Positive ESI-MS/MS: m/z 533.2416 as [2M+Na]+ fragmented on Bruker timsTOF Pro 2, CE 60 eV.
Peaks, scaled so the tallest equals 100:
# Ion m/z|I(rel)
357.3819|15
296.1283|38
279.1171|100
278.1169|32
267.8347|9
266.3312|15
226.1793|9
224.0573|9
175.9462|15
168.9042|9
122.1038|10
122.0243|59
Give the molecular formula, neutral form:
C16H17NO2
Which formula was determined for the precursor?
C32H34N2NaO4+
Which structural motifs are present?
amide, alcohol, benzene ring, piperidine, pyrrolidine, alkyne
2D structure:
C#Cc1ccc(C(=O)N2C3CCC2CC(O)C3)cc1
